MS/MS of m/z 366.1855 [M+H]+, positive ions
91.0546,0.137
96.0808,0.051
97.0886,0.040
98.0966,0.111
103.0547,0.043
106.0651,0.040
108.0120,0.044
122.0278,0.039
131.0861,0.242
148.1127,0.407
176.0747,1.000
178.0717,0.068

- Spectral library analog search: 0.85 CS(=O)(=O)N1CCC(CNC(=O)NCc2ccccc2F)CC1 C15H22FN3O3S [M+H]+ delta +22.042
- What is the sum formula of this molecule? C18H27N3O3S
- Functional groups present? sulfonamide, urea, benzene ring, piperidine
- Name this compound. 1-[(1-methanesulfonylpiperidin-4-yl)methyl]-3-[(1-phenylcyclopropyl)methyl]urea
- Proposed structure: CS(=O)(=O)N1CCC(CNC(=O)NCC2(c3ccccc3)CC2)CC1
- Which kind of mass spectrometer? Bruker timsTOF Pro 2
- Collision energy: 40 eV
- Collision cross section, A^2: 181.6
